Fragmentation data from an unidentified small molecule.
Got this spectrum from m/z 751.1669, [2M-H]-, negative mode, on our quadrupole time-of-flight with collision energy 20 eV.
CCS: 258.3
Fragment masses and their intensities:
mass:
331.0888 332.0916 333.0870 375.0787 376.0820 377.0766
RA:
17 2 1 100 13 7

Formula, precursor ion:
C30H41Cl2N4O10S2-
Major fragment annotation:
375.0787 C15H20ClN2O5S-; 331.0888 C14H20ClN2O3S-
Formula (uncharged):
C15H21ClN2O5S
Top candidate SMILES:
COC1CC(CN(C)S(=O)(=O)c2ccc(C(=O)O)c(Cl)c2)N(C)C1
